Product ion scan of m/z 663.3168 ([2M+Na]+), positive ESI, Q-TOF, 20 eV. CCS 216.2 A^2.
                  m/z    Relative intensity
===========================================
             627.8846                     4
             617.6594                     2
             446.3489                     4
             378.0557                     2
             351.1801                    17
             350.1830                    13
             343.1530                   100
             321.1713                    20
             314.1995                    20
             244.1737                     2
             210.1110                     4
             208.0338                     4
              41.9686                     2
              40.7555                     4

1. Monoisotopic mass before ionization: 320.1637
2. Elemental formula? C19H20N4O
3. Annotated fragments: 343.1530 C19H20N4NaO+
